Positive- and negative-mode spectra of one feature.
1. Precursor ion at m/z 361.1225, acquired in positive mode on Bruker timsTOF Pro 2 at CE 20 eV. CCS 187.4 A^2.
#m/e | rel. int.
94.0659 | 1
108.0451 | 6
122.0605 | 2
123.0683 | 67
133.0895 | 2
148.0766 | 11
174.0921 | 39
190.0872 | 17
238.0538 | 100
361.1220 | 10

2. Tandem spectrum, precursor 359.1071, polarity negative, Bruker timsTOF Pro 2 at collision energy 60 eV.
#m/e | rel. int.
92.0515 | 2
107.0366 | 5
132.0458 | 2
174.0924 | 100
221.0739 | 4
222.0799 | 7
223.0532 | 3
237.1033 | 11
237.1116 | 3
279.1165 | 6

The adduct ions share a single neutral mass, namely 360.1152 from 361.1225 as [M+H]+, 360.1144 from 359.1071 as [M-H]-.
formula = C18H20N2O4S
fragments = from the [M-H]- precursor, 174.0924 C11H12NO-
smiles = COc1ccccc1NS(=O)(=O)c1ccc2c(c1)CC(C)N2C(C)=O
